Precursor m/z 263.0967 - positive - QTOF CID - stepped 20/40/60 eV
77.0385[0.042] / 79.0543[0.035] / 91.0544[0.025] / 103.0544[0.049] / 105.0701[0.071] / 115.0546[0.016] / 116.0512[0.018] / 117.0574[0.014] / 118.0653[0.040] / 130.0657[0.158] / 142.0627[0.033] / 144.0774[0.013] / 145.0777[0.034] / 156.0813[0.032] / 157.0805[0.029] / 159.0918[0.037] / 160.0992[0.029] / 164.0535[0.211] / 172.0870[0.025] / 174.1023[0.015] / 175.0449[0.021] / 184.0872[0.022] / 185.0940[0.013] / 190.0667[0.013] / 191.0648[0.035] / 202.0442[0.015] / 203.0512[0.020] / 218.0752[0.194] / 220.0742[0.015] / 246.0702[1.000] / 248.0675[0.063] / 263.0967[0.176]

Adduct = [M+H]+
Neutral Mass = 262.0888
Candidate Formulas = C12H14N4OS (+2.3 ppm), C10H19N2O2PS (-4.1 ppm), C13H15N2O2P (+8.8 ppm); 23 CHNOPSFCl formulas within 10 ppm
Formula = C12H14N4OS
Smiles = Cc1ccc(-n2cnnc2SCC(N)=O)c(C)c1
